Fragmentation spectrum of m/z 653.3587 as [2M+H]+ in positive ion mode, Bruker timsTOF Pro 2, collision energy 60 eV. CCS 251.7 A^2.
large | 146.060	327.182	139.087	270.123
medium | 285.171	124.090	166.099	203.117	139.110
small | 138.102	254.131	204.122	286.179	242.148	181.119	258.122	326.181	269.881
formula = C18H22N4O2
groups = methoxy; tertiary amine; nitrile; benzene ring; piperidine
smiles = COc1cc(CN2CCCC(c3nnc(C)o3)C2C)ccc1C#N
